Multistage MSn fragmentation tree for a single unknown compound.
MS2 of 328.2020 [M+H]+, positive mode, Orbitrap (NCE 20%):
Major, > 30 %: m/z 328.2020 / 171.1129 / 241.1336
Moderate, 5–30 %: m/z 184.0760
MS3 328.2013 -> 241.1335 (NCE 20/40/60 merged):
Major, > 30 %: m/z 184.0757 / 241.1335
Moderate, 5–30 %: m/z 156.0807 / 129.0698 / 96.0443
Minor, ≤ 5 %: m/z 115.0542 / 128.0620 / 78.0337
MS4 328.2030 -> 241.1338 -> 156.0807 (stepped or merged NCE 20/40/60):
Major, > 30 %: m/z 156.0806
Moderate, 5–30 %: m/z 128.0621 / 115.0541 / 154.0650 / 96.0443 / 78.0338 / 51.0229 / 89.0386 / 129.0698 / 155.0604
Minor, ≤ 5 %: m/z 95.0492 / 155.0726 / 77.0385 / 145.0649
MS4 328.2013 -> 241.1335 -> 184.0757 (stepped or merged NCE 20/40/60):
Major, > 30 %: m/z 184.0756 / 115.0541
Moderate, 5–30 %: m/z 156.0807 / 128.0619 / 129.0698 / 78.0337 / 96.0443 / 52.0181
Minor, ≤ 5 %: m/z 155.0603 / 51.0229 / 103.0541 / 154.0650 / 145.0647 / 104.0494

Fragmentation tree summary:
C19H26N3O2+ -(C4H9NO)-> C15H17N2O+ -(C4H7NO)-> C11H10N+
C19H26N3O2+ -(C4H9NO)-> C15H17N2O+ -(C3H7N)-> C12H10NO+
Formula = C19H25N3O2
Name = 1-METHYL-N-[3-(MORPHOLIN-4-YL)PROPYL]-4-PHENYL-1H-PYRROLE-2-CARBOXAMIDE
Smiles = Cn1cc(-c2ccccc2)cc1C(=O)NCCCN1CCOCC1
